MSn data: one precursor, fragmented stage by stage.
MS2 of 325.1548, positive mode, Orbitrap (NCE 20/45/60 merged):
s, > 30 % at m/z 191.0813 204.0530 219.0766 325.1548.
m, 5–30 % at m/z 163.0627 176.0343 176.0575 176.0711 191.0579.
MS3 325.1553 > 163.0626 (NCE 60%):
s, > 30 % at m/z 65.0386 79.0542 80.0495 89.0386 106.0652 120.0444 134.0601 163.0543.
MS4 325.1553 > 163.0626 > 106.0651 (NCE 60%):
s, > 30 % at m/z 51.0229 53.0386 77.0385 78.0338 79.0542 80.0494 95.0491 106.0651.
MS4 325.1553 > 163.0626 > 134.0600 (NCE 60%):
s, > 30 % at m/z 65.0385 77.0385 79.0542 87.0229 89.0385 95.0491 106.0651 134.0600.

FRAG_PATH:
C19H21N2O3+ -(C10H12NO)-> C9H9NO2+ -(C2HO2)-> C7H8N+
C19H21N2O3+ -(C10H12NO)-> C9H9NO2+ -(CHO)-> C8H8NO+
{"adduct": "[M+H]+", "formula": "C19H20N2O3", "smiles": "COc1ccc2c(c1OC)C(C)=NC(Cc1ccccc1)C(=O)N2"}
